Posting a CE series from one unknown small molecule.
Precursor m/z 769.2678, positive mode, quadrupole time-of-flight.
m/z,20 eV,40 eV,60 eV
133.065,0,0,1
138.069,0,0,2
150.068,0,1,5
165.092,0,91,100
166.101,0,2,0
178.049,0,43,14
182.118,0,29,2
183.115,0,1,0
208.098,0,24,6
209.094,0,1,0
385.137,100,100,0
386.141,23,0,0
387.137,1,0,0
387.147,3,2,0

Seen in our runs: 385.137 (C18H20F3N2O4+) tops the low-energy scan, 165.092 (C10H13O2+) tops the high-energy scan.
{"adduct": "[2M+H]+", "fragments": "385.137 C18H20F3N2O4+, 182.118 C10H16NO2+, 165.092 C10H13O2+", "formula": "C18H19F3N2O4", "smiles": "COc1ccc(CCNC(=O)Nc2ccc(OC(F)(F)F)cc2)cc1OC", "name": "3-[2-(3,4-dimethoxyphenyl)ethyl]-1-[4-(trifluoromethoxy)phenyl]urea"}
